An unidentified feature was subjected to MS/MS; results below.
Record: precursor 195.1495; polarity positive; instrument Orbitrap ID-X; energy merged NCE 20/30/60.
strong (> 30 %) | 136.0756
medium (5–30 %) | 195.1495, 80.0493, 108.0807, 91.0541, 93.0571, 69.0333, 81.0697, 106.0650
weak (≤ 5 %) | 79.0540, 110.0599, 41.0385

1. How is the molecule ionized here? [M]+
2. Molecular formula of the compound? C11H19N2O+
3. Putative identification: Oxotremorine M
4. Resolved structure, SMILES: C[N+](C)(C)CC#CCN1CCCC1=O
